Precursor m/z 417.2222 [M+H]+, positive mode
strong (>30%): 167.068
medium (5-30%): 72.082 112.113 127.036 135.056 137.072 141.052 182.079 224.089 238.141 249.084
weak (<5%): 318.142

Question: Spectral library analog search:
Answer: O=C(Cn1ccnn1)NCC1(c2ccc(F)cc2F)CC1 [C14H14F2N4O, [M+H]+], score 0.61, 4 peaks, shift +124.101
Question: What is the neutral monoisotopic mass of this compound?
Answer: 416.2136
Question: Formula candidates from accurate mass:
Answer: C20H30F6O2 (-0.2 ppm), C16H38ClN4O2PS (+1.8 ppm), C21H26F2N6O (+3.1 ppm), C16H26F6N6 (+6.3 ppm); 103 CHNOPSFCl formulas within 10 ppm
Question: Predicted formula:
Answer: C21H26F2N6O
Question: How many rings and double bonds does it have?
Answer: 11
Question: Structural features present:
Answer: amide; tertiary amine; nitrile; benzene ring; pyrrolidine; aryl fluoride
Question: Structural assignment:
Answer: CC(C)(C(NC(=O)c1cn(CCCC#N)nn1)c1ccc(F)c(F)c1)N1CCCC1
Question: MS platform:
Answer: Bruker timsTOF Pro 2
Question: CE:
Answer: 40 eV
Question: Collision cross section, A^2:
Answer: 200.3
